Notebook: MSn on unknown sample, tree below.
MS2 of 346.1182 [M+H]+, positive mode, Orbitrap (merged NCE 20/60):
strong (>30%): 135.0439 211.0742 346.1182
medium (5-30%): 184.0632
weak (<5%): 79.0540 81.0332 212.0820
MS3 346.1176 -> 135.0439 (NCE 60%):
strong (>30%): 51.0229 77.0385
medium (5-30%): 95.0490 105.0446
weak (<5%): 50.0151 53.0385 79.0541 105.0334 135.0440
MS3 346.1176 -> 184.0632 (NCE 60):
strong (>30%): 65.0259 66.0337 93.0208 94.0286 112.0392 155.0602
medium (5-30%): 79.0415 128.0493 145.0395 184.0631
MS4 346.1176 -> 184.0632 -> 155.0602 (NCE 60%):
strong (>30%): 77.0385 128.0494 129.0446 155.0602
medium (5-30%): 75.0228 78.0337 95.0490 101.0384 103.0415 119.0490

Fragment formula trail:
C20H16N3O3+ -(C12H9N3O)-> C8H7O2+
formula	C20H15N3O3
smiles	c1cnc2nc(-c3ccc(NCc4ccc5c(c4)OCO5)cc3)oc2c1
